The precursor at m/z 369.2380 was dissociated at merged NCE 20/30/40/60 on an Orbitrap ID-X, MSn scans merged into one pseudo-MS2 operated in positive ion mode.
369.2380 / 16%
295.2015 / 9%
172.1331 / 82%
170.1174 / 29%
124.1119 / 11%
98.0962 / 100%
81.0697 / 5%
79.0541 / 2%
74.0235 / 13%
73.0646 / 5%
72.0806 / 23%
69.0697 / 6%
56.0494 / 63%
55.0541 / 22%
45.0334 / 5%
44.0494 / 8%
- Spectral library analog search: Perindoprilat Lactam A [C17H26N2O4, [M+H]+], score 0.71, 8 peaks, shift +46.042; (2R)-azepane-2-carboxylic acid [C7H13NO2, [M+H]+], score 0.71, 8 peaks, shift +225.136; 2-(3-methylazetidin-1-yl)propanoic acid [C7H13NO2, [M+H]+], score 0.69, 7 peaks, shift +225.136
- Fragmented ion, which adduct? [M+H]+
- what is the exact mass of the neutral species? 368.2311
- Candidate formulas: C19H32N2O5 (-1.1 ppm), C15H28F4N6 (-1.2 ppm), C18H38FO2PS (-1.9 ppm), C12H29FN8O4 (+3.1 ppm), C19H35ClF2O2 (+3.7 ppm); 17 CHNOPSFCl formulas within 5 ppm
- Determine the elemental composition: C19H32N2O5
- Parent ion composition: C19H33N2O5+
- How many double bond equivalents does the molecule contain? 5
- Which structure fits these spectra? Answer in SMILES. CCCC(NC(C)C(=O)N1C(C(=O)O)CC2CCCCC21)C(=O)OCC
- What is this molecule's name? Perindopril
